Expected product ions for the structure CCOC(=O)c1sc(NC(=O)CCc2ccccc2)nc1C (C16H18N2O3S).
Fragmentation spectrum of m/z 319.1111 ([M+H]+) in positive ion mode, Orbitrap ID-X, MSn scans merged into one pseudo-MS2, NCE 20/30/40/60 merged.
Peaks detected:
319.111 (29), 187.053 (100), 180.984 (3), 159.022 (96), 115.032 (28), 105.070 (23), 91.054 (5), 88.021 (17), 73.010 (35), 70.995 (3), 54.034 (4), 44.979 (16), 44.049 (4), 43.029 (3)
